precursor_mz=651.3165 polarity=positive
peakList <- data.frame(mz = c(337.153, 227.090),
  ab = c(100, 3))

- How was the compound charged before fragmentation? [2M+Na]+
- Neutral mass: 314.1630
- Proposed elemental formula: C18H22N2O3
- What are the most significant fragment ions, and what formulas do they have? 337.153 C18H22N2NaO3+
- MS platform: Bruker timsTOF Pro 2
- Which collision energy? 20/40/60 eV combined
- CCS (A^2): 255.0
